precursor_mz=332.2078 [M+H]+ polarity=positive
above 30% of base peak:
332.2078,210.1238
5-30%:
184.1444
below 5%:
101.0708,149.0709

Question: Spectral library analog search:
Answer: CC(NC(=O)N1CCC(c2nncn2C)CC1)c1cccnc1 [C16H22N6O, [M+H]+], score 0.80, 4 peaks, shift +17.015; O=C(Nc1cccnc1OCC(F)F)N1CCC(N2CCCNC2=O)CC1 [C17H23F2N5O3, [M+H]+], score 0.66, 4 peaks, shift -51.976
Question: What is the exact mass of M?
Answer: 331.2008
Question: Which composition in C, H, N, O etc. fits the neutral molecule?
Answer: C17H25N5O2
Question: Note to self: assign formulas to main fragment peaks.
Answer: 210.1238 C10H16N3O2+, 184.1444 C9H18N3O+, 149.0709 C8H9N2O+, 101.0708 C4H9N2O+
Question: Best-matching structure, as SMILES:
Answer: Cc1ncccc1CNC(=O)N1CCC(N2CCCNC2=O)CC1
Question: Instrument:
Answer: Orbitrap ID-X
Question: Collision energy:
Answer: 20% (normalized)
